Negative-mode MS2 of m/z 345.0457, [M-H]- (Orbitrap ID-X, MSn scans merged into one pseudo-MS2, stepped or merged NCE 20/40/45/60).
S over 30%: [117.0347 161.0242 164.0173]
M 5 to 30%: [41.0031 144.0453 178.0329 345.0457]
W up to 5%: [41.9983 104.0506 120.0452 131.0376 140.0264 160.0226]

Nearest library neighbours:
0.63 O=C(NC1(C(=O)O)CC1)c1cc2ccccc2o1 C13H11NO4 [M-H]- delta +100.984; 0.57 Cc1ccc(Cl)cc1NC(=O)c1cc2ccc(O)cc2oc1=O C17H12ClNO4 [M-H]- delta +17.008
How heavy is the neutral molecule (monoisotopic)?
346.0543
Possible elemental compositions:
C8H14ClF2N6O3P (+2.4 ppm), C15H14ClF3N2S (+3.3 ppm), C17H15ClN2O2S (-3.8 ppm), C13H11ClN8S (+4.0 ppm); 57 CHNOPSFCl formulas within 5 ppm
What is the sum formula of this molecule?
C17H15ClN2O2S
Sum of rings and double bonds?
11
Q: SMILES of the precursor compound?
Cc1cc2c(=O)n(CC(=O)Nc3cc(Cl)ccc3C)ccc2s1
